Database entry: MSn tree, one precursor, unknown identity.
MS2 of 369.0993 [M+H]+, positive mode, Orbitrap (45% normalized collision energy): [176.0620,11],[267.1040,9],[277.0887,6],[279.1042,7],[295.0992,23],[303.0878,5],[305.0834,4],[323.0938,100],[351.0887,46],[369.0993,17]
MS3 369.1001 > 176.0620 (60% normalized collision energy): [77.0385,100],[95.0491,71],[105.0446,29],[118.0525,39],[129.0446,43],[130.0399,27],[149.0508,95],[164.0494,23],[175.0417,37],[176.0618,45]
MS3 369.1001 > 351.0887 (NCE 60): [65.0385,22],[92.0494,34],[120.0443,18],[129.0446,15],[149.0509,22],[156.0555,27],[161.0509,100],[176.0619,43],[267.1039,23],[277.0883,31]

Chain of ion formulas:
C18H14FN4O4+ -(H2O)-> C18H12FN4O3+
Which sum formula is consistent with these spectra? C18H13FN4O4. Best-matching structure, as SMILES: O=C(O)c1ccc(Nc2nc(Nc3cccc(C(=O)O)c3)ncc2F)cc1.
